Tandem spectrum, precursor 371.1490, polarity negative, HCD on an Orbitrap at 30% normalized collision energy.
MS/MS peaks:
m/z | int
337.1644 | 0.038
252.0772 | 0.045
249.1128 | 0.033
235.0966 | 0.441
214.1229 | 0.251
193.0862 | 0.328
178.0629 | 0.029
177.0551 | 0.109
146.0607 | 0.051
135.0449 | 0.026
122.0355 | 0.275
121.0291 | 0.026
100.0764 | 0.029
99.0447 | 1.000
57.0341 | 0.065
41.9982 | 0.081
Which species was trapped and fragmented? [M-H]-. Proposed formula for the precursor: C21H23O6-. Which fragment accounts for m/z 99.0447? C5H7O2-. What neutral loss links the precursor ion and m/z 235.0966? C8H8O2. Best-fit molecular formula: C21H24O6. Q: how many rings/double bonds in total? 10. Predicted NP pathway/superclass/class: Shikimates and Phenylpropanoids > Diarylheptanoids. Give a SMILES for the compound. COc1cc(CCC(=O)CC(=O)CCc2ccc(O)c(OC)c2)ccc1O. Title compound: Tetrahydrocurcumin.
